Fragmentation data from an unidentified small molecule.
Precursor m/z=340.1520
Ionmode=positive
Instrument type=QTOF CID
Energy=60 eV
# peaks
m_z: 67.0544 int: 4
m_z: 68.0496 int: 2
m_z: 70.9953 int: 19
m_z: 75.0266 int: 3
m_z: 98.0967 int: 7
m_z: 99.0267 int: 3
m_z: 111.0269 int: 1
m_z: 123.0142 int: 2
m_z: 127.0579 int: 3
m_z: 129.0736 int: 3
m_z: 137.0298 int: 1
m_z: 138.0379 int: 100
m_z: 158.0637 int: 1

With [M+H]+ as the ion type, we get M = 340.1520 - 1.0073 = 339.1447.
Elemental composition C16H25N3OS2 (+2.4 ppm, RDBE 6), picked from 48 formulas within 10 ppm.
Candidate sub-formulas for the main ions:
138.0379 C7H8NS+, loss of C9H18N2OS
99.0267 C5H7S+, loss of C11H19N3OS
98.0967 C6H12N+, loss of C10H14N2OS2
70.9953 C3H3S+, loss of C13H23N3OS
67.0544 C5H7+, loss of C11H19N3OS2
So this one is 1-[(2-cyclopropyl-1,3-thiazol-4-yl)methyl]-3-[3-(ethylsulfanyl)cyclopentyl]-3-methylurea, C16H25N3OS2, with SMILES C(NC(=O)N(C)C1CCC(SCC)C1)c1csc(C2CC2)n1.
